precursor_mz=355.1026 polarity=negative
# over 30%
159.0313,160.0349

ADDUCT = [M+Cl]-
CANDIDATE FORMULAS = C17H18F2N2O2 (-1.4 ppm), C8H20F3N6O2P (-1.7 ppm), C14H25ClN2O2S (+2.1 ppm), C20H17FN2O (+2.2 ppm); 25 CHNOPSFCl formulas within 5 ppm
FORMULA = C17H18F2N2O2
SMILES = COC(CNC(=O)NCc1ccc(F)cc1)c1cccc(F)c1
INSTRUMENT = Orbitrap ID-X
COLLISION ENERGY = 60% (normalized)
